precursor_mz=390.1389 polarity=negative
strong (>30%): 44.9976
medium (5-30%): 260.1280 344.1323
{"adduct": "[M+HCOO]-", "candidate_formulas": "C13H29Cl2N3OS (-0.4 ppm), C19H23NO3S (+2.4 ppm), C17H25F2NS2 (+3.0 ppm), C11H27N3O5S2 (+4.3 ppm), C11H28ClN5OS2 (-4.9 ppm); 30 CHNOPSFCl formulas within 5 ppm", "formula": "C19H23NO3S", "fragments": "344.1323 C19H22NO3S-, 260.1280 C15H18NO3-", "smiles": "CCOc1ccc(CC(=O)NCC(O)(c2cccs2)C2CC2)cc1", "instrument": "Orbitrap ID-X", "collision_energy": "NCE 15"}
